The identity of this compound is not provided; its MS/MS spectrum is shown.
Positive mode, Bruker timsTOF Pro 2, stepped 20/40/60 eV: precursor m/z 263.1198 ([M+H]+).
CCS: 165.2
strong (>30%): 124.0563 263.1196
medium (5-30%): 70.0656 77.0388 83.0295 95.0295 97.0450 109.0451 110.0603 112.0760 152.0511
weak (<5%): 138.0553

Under [M+H]+, neutral M equals 263.1198 - 1.0073 = 262.1125 Da.
formula_candidates=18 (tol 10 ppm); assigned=C14H15FN2O2; error=+2.9 ppm; rdbe=8
Key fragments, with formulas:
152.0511 C8H7FNO+, loss of C6H9NO
124.0563 C7H7FN+, loss of C7H9NO2
112.0760 C6H10NO+, loss of C8H6FNO
110.0603 C6H8NO+, loss of C8H8FNO
109.0451 C7H6F+, loss of C7H10N2O2; fluorobenzyl
97.0450 C6H6F+, loss of C8H10N2O2
95.0295 C6H4F+, loss of C8H12N2O2
77.0388 C6H5+, loss of C8H11FN2O2; phenyl
70.0656 C4H8N+, loss of C10H8FNO2
Matched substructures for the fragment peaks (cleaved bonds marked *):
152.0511 *C(=O)Nc1ccc(C)c(F)c1
124.0563 *Nc1ccc(C)c(F)c1
112.0760 *Cc1c(C)noc1C
110.0603 *Cc1c(C)noc1C
Assigned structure Cc1ccc(NC(=O)Cc2c(C)noc2C)cc1F; molecular formula C14H15FN2O2.
